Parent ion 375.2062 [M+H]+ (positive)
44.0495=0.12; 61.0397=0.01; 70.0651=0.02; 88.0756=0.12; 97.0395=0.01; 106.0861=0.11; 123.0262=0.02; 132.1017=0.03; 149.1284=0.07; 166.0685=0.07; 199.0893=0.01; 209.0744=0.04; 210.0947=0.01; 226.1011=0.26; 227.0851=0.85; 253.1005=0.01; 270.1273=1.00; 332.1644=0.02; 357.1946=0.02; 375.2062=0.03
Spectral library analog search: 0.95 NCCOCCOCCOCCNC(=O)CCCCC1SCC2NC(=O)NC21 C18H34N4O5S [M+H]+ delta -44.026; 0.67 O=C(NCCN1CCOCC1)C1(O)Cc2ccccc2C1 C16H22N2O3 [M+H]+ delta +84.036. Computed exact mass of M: 374.1988. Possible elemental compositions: C16H30N4O4S (+0.4 ppm), C24H26N2O2 (-1.3 ppm), C13H28F2N4O6 (+3.3 ppm); 28 CHNOPSFCl formulas within 5 ppm. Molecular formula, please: C16H30N4O4S. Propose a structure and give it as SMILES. NCCOCCOCCNC(=O)CCCCC1SCC2NC(=O)NC21. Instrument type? Orbitrap ID-X. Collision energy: 45% (normalized).
